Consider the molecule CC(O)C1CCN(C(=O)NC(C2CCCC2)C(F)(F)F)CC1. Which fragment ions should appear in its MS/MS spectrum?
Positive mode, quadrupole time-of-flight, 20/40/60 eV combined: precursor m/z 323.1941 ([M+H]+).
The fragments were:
[70.066,7] (C4H8N+)
[83.086,6] (C6H11+)
[91.055,2] (C7H7+)
[95.087,3] (C7H11+)
[109.046,4]
[111.061,5] (C7H8F+)
[112.113,75] (C7H14N+)
[130.123,73] (C7H16NO+)
[131.067,4] (C7H9F2+)
[156.103,63] (C8H14NO2+)
[305.184,60] (C15H24F3N2O+)
[323.195,100] (C15H26F3N2O2+)
CCS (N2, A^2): 173.0
